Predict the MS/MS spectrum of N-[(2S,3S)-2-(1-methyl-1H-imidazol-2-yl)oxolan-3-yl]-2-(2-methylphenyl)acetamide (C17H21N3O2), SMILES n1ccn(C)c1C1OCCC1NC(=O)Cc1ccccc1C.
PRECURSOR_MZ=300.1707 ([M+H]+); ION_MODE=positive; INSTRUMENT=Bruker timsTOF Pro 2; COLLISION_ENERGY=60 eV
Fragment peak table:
strong (>30%): 105.0709 [C8H9+] 123.0927 [C7H11N2+]
medium (5-30%): 77.0400 [C6H5+] 79.0557 [C6H7+] 103.0554 [C8H7+] 109.0769 [C6H9N2+] 121.0768 [C7H9N2+] 150.1034 [C8H12N3+]
